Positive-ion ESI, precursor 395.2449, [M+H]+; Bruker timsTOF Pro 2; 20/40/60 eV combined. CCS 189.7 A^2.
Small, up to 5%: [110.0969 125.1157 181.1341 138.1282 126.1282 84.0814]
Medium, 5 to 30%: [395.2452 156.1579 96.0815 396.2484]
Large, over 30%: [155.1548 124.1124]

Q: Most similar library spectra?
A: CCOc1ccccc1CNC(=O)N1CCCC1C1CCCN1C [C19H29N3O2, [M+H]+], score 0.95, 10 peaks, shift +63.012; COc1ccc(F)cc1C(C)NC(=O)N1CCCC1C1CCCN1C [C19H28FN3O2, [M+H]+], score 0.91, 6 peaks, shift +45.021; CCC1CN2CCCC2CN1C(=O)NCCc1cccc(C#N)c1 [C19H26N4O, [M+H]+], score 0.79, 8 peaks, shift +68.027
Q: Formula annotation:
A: C23H30N4O2
Q: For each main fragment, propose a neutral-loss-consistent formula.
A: 181.1341 C10H17N2O+; 155.1548 C9H19N2+; 124.1124 C8H14N+; 110.0969 C7H12N+; 96.0815 C6H10N+
Q: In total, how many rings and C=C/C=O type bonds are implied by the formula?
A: 11
Q: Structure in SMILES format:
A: c1(CNC(=O)N2CCCC2C2CCCN2C)ccc(Cn2ccccc2=O)cc1
